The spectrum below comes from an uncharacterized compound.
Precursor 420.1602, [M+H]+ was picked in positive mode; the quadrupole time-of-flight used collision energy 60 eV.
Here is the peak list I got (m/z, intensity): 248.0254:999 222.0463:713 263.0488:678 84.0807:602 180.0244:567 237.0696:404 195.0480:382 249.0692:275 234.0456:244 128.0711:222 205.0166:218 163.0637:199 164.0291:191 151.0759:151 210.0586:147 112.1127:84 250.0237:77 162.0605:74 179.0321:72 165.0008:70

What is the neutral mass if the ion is [M+H]+? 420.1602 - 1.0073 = 419.1529 Da.
A 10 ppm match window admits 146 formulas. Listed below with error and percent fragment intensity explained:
C21H27ClN3O2P 0.0 ppm, 87%
C16H24F2N5O4P -1.1 ppm, 95%
C18H22FN7O2S -2.5 ppm, 88%
C20H25N3O5S +3.4 ppm, 99%
The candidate C20H25N3O5S wins on explained fragment intensity; error +3.4 ppm, RDBE 10.
Fragments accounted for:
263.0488 C12H11N2O3S+, loss of C8H15NO2
249.0692 C12H13N2O2S+, loss of C8H13NO3
128.0711 C6H10NO2+, loss of C14H16N2O3S
112.1127 C7H14N+, loss of C13H12N2O5S
84.0807 C5H10N+, loss of C15H16N2O5S; tetrahydropyridinium (piperidine type)
Hence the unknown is CCOC(=O)N1CCCC(C(=O)Nc2nc(-c3ccc(OC)cc3OC)cs2)C1, corresponding to C20H25N3O5S.
Some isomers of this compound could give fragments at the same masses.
